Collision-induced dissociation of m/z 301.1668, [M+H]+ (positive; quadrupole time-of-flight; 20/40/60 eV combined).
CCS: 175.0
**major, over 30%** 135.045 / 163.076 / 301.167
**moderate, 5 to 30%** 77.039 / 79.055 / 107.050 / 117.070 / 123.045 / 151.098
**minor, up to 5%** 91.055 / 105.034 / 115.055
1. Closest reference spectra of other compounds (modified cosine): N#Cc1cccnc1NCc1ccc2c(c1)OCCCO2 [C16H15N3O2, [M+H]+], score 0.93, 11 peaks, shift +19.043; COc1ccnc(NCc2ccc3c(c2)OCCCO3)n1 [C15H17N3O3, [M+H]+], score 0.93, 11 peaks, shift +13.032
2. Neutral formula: C16H20N4O2
3. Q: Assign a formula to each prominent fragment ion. 163.076 C10H11O2+, 151.098 C7H11N4+, 135.045 C8H7O2+, 123.045 C7H7O2+, 77.039 C6H5+
4. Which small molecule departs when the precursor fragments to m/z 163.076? C6H10N4
5. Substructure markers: 107.050 = hydroxybenzyl, 91.055 = benzyl/tropylium, 77.039 = phenyl
6. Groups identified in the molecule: benzene ring; pyrimidine
7. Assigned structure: CN(C)c1cc(NCc2ccc3c(c2)OCCCO3)ncn1
